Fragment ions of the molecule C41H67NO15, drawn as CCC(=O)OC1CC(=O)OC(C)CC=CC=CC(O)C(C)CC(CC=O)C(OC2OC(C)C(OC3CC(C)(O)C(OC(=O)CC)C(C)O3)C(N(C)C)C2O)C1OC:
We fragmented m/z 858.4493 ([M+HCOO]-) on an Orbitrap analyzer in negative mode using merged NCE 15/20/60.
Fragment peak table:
- 73.029 100
- 101.060 34
- 129.055 46
- 172.097 14
- 173.081 36
- 217.107 17
